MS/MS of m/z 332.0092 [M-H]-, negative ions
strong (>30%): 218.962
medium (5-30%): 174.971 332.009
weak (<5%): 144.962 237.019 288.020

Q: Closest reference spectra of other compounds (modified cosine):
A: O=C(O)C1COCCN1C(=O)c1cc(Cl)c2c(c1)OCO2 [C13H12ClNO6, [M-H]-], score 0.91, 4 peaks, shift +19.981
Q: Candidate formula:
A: C13H13Cl2NO5
Q: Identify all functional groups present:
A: carboxylic acid, amide, methoxy, benzene ring, morpholine, aryl chloride
Q: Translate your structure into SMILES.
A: COc1c(Cl)cc(C(=O)N2CCOCC2C(=O)O)cc1Cl
Q: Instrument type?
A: Bruker timsTOF Pro 2
Q: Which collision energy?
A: stepped 20/40/60 eV
Q: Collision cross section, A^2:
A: 174.0
